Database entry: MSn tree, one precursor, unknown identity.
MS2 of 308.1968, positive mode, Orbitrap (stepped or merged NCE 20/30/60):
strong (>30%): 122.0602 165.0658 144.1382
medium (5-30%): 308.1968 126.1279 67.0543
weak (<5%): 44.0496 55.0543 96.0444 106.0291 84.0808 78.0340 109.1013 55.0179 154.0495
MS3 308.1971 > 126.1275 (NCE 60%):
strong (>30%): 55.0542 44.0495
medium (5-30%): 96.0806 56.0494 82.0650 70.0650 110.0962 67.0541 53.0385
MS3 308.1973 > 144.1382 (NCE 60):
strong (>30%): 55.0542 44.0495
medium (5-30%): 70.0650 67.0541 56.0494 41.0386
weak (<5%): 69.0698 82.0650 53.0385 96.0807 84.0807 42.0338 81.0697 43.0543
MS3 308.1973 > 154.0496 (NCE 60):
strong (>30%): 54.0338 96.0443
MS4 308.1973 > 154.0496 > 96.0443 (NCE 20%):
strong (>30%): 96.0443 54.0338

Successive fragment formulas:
C16H26N3O3+ -(C8H10N2O3)-> C8H16N+
C16H26N3O3+ -(C8H8N2O2)-> C8H18NO+
1. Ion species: [M+H]+
2. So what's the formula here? C16H25N3O3
3. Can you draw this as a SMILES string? COc1ccc(CNC(=O)N2CCC(O)CC(C)(C)C2)nc1
